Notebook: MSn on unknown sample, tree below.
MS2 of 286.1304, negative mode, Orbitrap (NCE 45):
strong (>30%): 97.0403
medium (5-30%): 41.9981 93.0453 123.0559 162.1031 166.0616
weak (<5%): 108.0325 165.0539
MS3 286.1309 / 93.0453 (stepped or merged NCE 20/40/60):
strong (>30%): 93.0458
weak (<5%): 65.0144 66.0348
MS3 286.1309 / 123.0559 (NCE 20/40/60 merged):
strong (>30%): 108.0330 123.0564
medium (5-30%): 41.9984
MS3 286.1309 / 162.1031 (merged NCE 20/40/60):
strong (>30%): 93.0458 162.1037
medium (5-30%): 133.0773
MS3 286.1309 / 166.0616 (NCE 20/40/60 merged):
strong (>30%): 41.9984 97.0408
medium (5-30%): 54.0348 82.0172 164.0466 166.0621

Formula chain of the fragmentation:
C14H16N5O2-, minus C9H11N3O2 gives C5H5N2-
C14H16N5O2-, minus C5H4N2O2 gives C9H12N3-
C14H16N5O2-, minus C7H8N2 gives C7H8N3O2-
What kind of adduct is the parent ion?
[M-H]-
Write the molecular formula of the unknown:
C14H17N5O2
Report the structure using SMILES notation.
Cn1c(C(=O)N2CCN(c3ccncc3)CC2)c[nH]c1=O
